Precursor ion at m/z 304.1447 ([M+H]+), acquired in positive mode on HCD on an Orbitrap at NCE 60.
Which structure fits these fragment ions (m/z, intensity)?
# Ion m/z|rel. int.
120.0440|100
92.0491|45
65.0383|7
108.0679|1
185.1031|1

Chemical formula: C19H17N3O
Candidate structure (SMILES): Nc1ccccc1C(=O)Nc1ccc(Nc2ccccc2)cc1
